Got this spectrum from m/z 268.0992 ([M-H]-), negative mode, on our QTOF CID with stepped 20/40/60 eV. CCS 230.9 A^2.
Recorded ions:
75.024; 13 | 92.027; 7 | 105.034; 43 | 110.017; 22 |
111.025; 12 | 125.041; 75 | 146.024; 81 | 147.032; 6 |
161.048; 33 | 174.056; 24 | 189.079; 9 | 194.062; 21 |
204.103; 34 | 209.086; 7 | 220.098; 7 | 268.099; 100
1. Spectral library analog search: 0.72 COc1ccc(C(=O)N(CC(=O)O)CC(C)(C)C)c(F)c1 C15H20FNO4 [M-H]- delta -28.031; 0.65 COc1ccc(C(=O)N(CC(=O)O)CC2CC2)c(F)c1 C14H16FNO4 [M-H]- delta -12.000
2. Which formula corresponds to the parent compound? C13H16FNO4
3. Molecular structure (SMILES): COc1ccc(C(=O)NC(C(=O)O)C(C)C)c(F)c1
